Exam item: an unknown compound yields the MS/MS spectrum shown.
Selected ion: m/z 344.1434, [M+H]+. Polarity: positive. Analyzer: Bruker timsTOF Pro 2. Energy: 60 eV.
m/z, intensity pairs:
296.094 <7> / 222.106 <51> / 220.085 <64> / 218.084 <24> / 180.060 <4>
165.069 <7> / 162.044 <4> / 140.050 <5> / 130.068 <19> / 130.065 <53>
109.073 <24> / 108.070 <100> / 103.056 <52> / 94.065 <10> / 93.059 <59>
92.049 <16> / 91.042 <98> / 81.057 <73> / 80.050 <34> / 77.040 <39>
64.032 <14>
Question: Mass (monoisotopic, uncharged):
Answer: 343.1354
Question: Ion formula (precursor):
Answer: C18H22N3O2S+
Question: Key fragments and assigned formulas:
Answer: 218.084 C15H10N2+, 130.065 C9H8N+, 91.042 C6H5N+, 77.040 C6H5+
Question: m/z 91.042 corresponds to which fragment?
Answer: C6H5N+
Question: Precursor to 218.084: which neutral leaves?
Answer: C3H12NO2S
Question: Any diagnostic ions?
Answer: 77.040 = phenyl
Question: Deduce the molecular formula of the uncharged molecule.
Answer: C18H21N3O2S
Question: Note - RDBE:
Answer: 10
Question: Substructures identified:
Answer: aniline nitrogen, nitrile, sulfonamide, benzene ring
Question: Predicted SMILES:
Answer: CCCS(=O)(=O)Nc1cccc(NC(C)c2cccc(C#N)c2)c1
